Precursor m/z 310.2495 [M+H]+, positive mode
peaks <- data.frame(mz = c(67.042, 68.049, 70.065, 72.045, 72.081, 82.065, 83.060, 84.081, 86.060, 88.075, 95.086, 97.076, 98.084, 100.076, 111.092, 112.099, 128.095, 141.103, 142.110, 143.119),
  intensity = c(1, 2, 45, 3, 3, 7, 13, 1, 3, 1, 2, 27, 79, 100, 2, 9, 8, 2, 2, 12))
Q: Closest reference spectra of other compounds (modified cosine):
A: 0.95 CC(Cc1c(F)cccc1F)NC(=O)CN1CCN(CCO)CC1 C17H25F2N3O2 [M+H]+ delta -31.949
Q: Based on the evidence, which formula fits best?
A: C17H31N3O2
Q: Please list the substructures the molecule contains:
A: amide; alcohol; tertiary amine; piperazine
Q: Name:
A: N-(cyclohex-1-en-1-yl)-2-[4-(2-hydroxyethyl)piperazin-1-yl]-N-propylacetamide
Q: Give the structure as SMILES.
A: C1CCCC=C1N(CCC)C(=O)CN1CCN(CCO)CC1
Q: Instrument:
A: Bruker timsTOF Pro 2
Q: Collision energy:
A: 60 eV
Q: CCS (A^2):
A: 181.4
